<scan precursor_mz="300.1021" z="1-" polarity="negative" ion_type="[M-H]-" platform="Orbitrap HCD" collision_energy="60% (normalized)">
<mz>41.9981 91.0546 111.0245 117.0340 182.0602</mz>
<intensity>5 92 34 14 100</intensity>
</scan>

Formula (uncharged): C20H15NO2
Best-matching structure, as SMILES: O=C(Cc1ccccc1)Nc1ccc2c(c1)oc1ccccc12
